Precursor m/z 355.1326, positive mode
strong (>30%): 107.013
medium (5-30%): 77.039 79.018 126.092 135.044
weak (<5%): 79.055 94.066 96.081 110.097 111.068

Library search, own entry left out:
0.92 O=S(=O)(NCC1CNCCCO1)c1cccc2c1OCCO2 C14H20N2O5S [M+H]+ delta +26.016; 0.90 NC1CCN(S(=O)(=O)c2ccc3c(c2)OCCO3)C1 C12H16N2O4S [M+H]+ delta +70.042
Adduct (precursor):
[M+H]+
What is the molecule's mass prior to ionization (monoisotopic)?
354.1249
Which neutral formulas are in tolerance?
C11H21Cl2FN8 (+0.8 ppm), C16H22N2O5S (+1.1 ppm), C9H17ClF2N10O (+2.8 ppm), C10H23N6O4PS (+4.0 ppm), C17H23O6P (+5.9 ppm); 92 CHNOPSFCl formulas within 10 ppm
Neutral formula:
C16H22N2O5S
Label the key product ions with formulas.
135.044 C8H7O2+, 126.092 C7H12NO+, 111.068 C6H9NO+, 107.013 C6H3O2+, 79.018 C5H3O+, 77.039 C6H5+
Diagnostic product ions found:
77.039 = phenyl
Identify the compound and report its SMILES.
O=S(=O)(NCC1CN(C2CC2)CCO1)c1cccc2c1OCCO2
Instrument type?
Bruker timsTOF Pro 2
Which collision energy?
60 eV
CCS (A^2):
186.1
